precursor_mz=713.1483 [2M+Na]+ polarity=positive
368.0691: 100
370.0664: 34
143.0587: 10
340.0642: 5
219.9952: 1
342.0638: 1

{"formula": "C16H13ClFN5O", "smiles": "CN(Cc1ccccn1)C(=O)c1cn(-c2cccc(Cl)c2F)nn1", "name": "1-(3-chloro-2-fluorophenyl)-N-methyl-N-[(pyridin-2-yl)methyl]-1H-1,2,3-triazole-4-carboxamide", "instrument": "Bruker timsTOF Pro 2", "collision_energy": "20/40/60 eV combined", "ccs": "258.9"}
